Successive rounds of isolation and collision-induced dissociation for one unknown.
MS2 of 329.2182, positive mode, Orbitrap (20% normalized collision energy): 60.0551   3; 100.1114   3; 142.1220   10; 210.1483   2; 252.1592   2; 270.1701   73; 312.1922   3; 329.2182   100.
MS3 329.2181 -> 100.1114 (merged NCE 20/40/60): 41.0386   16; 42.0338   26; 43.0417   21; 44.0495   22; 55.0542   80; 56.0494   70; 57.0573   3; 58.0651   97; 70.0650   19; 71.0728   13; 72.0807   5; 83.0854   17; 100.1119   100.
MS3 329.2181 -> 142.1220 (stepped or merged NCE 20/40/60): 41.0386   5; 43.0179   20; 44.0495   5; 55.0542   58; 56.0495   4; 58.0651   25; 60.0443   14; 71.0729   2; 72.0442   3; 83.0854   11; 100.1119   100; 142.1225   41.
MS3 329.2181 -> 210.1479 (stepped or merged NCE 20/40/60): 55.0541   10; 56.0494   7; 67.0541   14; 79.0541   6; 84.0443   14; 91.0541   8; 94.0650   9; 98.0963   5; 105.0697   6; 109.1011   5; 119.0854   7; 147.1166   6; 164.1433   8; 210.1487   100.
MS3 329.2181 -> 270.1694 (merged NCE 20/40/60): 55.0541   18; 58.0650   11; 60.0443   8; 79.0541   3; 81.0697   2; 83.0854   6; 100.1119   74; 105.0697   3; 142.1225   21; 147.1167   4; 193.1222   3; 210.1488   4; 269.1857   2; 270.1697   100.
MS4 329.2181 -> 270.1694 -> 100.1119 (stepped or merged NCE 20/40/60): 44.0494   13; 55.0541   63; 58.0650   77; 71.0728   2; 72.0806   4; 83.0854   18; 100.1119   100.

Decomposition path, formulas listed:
C15H29N4O4+ -(C9H15N3O4)-> C6H14N+
C15H29N4O4+ -(C7H13N3O3)-> C8H16NO+
C15H29N4O4+ -(C3H9N3O2)-> C12H20NO2+
C15H29N4O4+ -(CH5N3)-> C14H24NO4+ -(C8H10O4)-> C6H14N+
{"adduct": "[M+H]+", "formula": "C15H28N4O4", "class": "Organic acids and derivatives > Carboxylic acids and derivatives > Amino acids, peptides, and analogues", "smiles": "CCC(CC)C(NC(C)=O)C1C(N=C(N)N)CC(C(=O)O)C1O", "name": "Peramivir"}
